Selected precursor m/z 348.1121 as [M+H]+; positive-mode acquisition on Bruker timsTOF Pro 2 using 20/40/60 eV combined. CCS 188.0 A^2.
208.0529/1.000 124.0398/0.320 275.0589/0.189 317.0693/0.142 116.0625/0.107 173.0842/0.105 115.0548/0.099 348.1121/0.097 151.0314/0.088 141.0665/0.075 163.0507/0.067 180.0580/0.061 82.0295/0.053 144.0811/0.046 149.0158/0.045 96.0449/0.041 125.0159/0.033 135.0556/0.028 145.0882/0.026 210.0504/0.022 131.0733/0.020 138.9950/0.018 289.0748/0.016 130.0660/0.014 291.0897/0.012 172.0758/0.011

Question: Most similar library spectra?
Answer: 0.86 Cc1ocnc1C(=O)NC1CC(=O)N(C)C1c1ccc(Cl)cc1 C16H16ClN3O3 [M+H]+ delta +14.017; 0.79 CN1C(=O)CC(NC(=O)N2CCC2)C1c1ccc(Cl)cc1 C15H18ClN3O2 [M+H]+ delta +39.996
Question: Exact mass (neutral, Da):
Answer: 347.1037
Question: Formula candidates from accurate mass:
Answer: C16H10FN9 (+1.5 ppm), C17H18ClN3O3 (+3.3 ppm), C12H24ClF2N3S2 (-5.8 ppm), C17H15F2N3O3 (-9.6 ppm); 83 CHNOPSFCl formulas within 10 ppm
Question: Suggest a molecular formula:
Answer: C17H18ClN3O3
Question: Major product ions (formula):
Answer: 317.0693 C16H14ClN2O3+; 275.0589 C14H12ClN2O2+; 208.0529 C11H11ClNO+; 124.0398 C6H6NO2+; 116.0625 C9H8+
Question: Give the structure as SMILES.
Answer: Cc1nc(C(=O)NC2CC(=O)N(C)C2c2ccc(Cl)cc2)c(C)o1
Question: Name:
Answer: N-[2-(4-chlorophenyl)-1-methyl-5-oxopyrrolidin-3-yl]-2,5-dimethyl-1,3-oxazole-4-carboxamide
